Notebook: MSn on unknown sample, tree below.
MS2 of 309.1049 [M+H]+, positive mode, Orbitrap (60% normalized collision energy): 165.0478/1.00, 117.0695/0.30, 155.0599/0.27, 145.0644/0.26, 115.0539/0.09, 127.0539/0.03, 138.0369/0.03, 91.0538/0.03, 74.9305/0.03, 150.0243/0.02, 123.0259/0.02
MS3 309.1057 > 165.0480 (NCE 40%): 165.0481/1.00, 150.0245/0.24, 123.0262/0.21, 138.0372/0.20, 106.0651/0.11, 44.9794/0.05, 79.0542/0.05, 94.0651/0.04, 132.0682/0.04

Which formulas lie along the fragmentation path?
C18H17N2OS+ -(C10H8O)-> C8H9N2S+
1. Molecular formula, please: C18H16N2OS
2. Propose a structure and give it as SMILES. Cc1ccc2nc(NC(=O)C3CC3c3ccccc3)sc2c1
